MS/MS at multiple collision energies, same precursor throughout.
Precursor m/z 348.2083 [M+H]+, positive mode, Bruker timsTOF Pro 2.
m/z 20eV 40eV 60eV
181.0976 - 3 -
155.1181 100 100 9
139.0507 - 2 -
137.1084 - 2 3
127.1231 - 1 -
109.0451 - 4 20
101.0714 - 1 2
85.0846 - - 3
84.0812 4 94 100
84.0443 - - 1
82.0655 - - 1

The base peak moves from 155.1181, C8H15N2O+, at the lowest energy to 84.0812, C5H10N+, at the highest.
fragments: 155.1181 C8H15N2O+; 109.0451 C7H6F+; 84.0812 C5H10N+
formula: C19H26FN3O2
smiles: CCC(Cc1ccc(F)cc1)NC(=O)NC1CCN(C2CCC2)C1=O
name: 3-(1-cyclobutyl-2-oxopyrrolidin-3-yl)-1-[1-(4-fluorophenyl)butan-2-yl]urea
